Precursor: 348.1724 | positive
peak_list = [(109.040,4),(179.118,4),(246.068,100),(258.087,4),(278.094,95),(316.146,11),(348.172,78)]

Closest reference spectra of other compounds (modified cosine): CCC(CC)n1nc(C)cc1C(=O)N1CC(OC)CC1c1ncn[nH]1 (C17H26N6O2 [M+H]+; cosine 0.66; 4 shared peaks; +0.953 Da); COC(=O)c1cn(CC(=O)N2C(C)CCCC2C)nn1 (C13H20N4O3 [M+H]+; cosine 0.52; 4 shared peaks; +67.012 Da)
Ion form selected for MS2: [M+H]+
Candidate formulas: C18H22FN3O3 (+1.7 ppm), C16H24F3N3S (+2.4 ppm), C10H21N9O5 (-4.2 ppm), C17H30ClNO2S (-10.0 ppm); 52 CHNOPSFCl formulas within 10 ppm
What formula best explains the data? C18H22FN3O3
Functional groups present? ester, amide, methoxy, benzene ring, pyrazole, aryl fluoride
Write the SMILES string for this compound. CCC(CC)n1ncc(C(=O)Nc2cccc(C(=O)OC)c2F)c1C
MS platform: Bruker timsTOF Pro 2
CE: 20 eV
Collision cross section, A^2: 181.0
